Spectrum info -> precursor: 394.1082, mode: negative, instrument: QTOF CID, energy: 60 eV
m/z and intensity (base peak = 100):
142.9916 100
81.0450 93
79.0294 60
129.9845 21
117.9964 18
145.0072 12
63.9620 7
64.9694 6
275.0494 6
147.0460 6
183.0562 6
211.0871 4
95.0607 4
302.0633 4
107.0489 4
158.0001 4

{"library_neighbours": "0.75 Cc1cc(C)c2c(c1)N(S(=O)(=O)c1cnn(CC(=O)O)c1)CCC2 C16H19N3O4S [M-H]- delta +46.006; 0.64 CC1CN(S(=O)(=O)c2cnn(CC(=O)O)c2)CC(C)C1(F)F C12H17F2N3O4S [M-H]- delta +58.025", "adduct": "[M-H]-", "candidate_formulas": "C17H21N3O6S (+0.9 ppm), C14H26Cl2F3N3S (-5.5 ppm), C10H21ClF3N7O2S (+9.3 ppm), C12H25ClF3N5S2 (-9.4 ppm); 149 CHNOPSFCl formulas within 10 ppm", "formula": "C17H21N3O6S", "precursor_ion": "C17H20N3O6S-", "fragments": "142.9916 C4H3N2O2S-, 129.9845 C3H2N2O2S-, 117.9964 C3H4NO2S-, 81.0450 C4H5N2-, 79.0294 C4H3N2-", "groups": "carboxylic acid, methoxy, sulfonamide, benzene ring, pyrrolidine, pyrazole", "smiles": "COc1ccc(C2CCCN2S(=O)(=O)c2cnn(CC(=O)O)c2)c(OC)c1", "name": "2-(4-{[2-(2,4-dimethoxyphenyl)pyrrolidin-1-yl]sulfonyl}-1H-pyrazol-1-yl)acetic acid"}
